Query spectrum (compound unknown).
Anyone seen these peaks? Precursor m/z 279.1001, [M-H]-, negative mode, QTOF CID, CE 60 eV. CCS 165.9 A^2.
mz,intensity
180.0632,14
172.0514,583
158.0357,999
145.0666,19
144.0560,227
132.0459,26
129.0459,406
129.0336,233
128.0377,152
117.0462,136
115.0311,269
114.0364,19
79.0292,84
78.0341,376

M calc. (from [M-H]-): 279.1001 + 1.0073 = 280.1074 Da
With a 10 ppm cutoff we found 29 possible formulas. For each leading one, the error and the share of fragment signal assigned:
C14H12N6O +0.4 ppm, 100%
C11H13FN6O2 -3.7 ppm, 100%
C12H17N4O2P -5.5 ppm, 100%
C13H17ClN4O -6.1 ppm, 100%
Tied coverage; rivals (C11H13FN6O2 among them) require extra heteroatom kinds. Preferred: C14H12N6O, +0.4 ppm, RDBE 12.
Sub-formulas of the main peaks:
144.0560 C8H6N3-, loss of C6H5N3O
78.0341 C5H4N-, loss of C9H7N5O
Explained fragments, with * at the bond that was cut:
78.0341 *c1ccncc1
In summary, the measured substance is Cc1ccc(NC(=O)c2ccncc2)cc1-n1cnnn1, of composition C14H12N6O.
